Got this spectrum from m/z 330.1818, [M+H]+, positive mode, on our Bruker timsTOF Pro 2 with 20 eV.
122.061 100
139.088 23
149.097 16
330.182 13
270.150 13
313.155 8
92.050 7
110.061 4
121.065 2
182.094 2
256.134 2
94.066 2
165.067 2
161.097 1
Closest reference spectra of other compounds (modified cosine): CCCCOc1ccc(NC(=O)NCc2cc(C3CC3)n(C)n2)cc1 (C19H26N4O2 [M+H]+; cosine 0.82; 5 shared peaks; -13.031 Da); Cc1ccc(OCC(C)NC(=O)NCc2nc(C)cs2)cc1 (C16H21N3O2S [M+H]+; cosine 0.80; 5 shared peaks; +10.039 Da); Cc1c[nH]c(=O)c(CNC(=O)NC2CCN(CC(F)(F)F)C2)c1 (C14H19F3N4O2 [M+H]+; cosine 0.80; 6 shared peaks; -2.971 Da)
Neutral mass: 329.1739
Which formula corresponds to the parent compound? C18H23N3O3
Key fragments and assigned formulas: 149.097 C10H13O+; 139.088 C7H11N2O+; 122.061 C7H8NO+
For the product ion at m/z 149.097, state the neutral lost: C8H11N3O2
Proposed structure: CCOc1cccc(C(C)NC(=O)NCc2cccnc2OC)c1
